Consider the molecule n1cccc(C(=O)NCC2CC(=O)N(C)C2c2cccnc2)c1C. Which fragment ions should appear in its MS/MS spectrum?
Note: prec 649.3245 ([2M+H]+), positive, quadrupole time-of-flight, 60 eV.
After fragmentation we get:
big peaks: 120.045 [C7H6NO+] 121.031. mid-size peaks: 124.040 [C6H6NO2+] 146.061 [C9H8NO+]. small peaks: 194.152.
CCS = 267.0
